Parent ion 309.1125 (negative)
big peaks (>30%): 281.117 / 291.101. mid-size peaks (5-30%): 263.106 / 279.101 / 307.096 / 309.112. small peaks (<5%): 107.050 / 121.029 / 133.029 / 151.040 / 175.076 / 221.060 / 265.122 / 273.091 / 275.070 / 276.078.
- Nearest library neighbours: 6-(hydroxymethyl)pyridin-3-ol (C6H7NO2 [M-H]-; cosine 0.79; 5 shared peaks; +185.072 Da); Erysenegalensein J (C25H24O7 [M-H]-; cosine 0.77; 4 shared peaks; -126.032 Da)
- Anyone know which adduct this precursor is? [M-H]-
- Mass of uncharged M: 310.1205
- Possible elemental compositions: C19H18O4 (-2.4 ppm), C12H18N6O2S (-4.6 ppm), C12H24ClN2O3P (-4.9 ppm); 23 CHNOPSFCl formulas within 5 ppm
- Identify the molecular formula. C19H18O4
- What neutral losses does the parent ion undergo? H2O (water) to 291.101; CO (carbon monoxide) to 281.117; CH2O (formaldehyde) to 279.101
- What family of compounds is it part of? Phenanthrenes and derivatives / Phenanthrols
- Structure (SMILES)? CC1Cc2ccc3c(c2C(O)C1)C(=O)c1cccc(O)c1C3O
- MS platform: Orbitrap ID-X
- Collision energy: NCE 30
